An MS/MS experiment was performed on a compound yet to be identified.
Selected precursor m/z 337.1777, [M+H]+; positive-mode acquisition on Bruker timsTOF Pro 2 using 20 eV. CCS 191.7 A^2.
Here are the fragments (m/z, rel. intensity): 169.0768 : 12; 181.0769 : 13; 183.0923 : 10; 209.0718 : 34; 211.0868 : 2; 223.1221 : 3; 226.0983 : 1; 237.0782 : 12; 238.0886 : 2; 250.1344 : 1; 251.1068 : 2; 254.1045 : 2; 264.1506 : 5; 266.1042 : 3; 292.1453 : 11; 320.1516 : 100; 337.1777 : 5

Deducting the [M+H]+ adduct from the precursor gives 337.1777 - 1.0073 = 336.1704 Da.
41 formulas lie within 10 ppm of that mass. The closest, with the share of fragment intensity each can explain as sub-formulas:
C10H22ClFN10 +0.8 ppm, 88%
C18H20N6O +1.7 ppm, 98%
C15H21FN6O2 -1.7 ppm, 66%
C10H21F5N6O +2.2 ppm, 79%
C10H24N8O3S +3.6 ppm, 99%
Coverage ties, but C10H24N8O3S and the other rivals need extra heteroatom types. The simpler C18H20N6O is right (+1.7 ppm; RDBE 12).
Fragment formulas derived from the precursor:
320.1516 C18H18N5O+, loss of ammonia (H3N)
237.0782 C13H9N4O+, loss of C5H12N2
What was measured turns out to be Cc1c(C(=O)NCC(N)C2CC2)nnn1-c1cccc2ncccc12, i.e. C18H20N6O.
Note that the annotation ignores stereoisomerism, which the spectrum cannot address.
